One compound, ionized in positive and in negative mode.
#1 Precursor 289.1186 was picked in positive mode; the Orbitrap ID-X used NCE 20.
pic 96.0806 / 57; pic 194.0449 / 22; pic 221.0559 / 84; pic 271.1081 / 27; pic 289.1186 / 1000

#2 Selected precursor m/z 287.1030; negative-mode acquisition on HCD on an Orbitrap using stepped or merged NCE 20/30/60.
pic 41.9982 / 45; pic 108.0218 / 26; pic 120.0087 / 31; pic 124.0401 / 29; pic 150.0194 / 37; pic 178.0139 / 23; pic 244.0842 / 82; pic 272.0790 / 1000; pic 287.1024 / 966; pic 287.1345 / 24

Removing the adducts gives 288.1113 from 289.1186 as [M+H]+, 288.1103 from 287.1030 as [M-H]-.
1. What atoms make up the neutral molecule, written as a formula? C15H16N2O4
2. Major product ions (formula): from the [M-H]- precursor, 272.0790 C14H12N2O4-; 244.0842 C13H12N2O3-; 150.0194 C7H4NO3-; 120.0087 C6H2NO2-; 41.9982 CNO-
3. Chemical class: Organoheterocyclic compounds > Benzodiazepines > 1,4-benzodiazepines
4. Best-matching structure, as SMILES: C1C(=CC)CN2C(=O)c3cc(OC)c(O)cc3NC(=O)C12
5. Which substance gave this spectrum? Oxotomaymycin
